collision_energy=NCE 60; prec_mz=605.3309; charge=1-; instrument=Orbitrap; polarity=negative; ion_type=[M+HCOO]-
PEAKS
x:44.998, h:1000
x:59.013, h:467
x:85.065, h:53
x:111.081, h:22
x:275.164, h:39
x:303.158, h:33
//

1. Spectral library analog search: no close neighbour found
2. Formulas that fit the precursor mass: C26H52ClF2N2O4P (+1.0 ppm), C20H48N8O8S (+2.0 ppm), C23H44F4N6O5 (+3.2 ppm), C30H50F2O5S (-3.6 ppm), C32H48O8 (-4.0 ppm); 111 CHNOPSFCl formulas within 5 ppm
3. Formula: C32H48O8
4. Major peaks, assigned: 85.065 C5H9O-; 59.013 C2H3O2-; 44.998 CHO2-
5. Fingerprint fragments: 59.013 = acetate or sugar cross-ring ion
6. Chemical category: Lipids and lipid-like molecules > Steroids and steroid derivatives
7. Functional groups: ester; ketone; alcohol; steroid-type tetracycle
8. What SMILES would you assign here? CC(=O)OC(C)(C)C=CC(=O)C(C)(O)C1C(O)CC2(C)C3CC=C4C(CC(O)C(O)C4(C)C)C3(C)C(=O)CC12C
9. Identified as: CUCURBITACIN Q1
10. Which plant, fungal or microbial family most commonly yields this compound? Elaeocarpaceae
